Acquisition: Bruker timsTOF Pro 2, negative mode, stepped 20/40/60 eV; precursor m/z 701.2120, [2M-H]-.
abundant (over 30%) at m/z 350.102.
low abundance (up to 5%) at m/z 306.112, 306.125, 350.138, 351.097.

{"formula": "C15H18ClN5O3", "precursor_ion": "C30H35Cl2N10O6-", "rdbe": "9", "smiles": "C(=O)(c1nn(C)c(C)c1Cl)N1CCC(n2cc(C(=O)O)cn2)CC1", "name": "1-[1-(4-chloro-1,5-dimethyl-1H-pyrazole-3-carbonyl)piperidin-4-yl]-1H-pyrazole-4-carboxylic acid"}
